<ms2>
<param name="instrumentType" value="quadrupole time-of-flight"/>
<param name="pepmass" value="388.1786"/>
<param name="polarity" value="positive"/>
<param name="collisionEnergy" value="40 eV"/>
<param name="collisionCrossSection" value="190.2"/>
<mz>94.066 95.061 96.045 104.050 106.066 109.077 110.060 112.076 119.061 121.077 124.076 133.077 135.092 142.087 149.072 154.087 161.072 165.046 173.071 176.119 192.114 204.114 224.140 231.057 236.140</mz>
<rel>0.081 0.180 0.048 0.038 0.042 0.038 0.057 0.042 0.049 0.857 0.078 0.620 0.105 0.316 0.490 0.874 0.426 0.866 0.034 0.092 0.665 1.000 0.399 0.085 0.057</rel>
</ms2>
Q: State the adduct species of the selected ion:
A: [M+H]+
Q: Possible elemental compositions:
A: C18H29NO6S (-0.6 ppm), C11H24ClF2N9O2 (+1.0 ppm), C19H22FN5O3 (+1.7 ppm), C20H31Cl2NO2 (-4.8 ppm), C27H21N3 (-5.7 ppm); 79 CHNOPSFCl formulas within 10 ppm
Q: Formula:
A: C19H22FN5O3
Q: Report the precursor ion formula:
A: C19H23FN5O3+
Q: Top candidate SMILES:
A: COCCN1C(=O)CC(CNc2nc3cc(F)ccc3o2)C1c1cnn(C)c1
